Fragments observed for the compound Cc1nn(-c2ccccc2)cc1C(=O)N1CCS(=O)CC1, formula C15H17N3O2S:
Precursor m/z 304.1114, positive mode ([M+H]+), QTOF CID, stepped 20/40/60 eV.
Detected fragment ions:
77.039:0.038 (C6H5+); 89.039:0.020; 104.050:0.030; 116.050:0.051; 117.057:0.032; 118.067:0.020; 130.066:0.050; 144.045:0.097; 157.077:0.040 (C10H9N2+); 158.061:0.039; 158.085:0.069 (C10H10N2+); 159.093:0.069 (C10H11N2+); 185.072:0.742 (C11H9N2O+); 203.083:0.269; 304.112:1.000 (C15H18N3O2S+)
